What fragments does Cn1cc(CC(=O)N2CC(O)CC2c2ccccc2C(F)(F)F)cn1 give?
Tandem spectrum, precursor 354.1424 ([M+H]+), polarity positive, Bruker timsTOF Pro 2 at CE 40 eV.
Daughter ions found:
tall (30-100%) | 95.0609 [C5H7N2+], 192.0829
medium (5-30%) | 123.0561, 147.0615, 172.0770, 174.0725, 194.0786, 214.0849 [C11H11F3N+], 354.1429 [C17H19F3N3O2+]
short (0-5%) | 154.0662
Ion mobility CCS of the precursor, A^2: 182.3
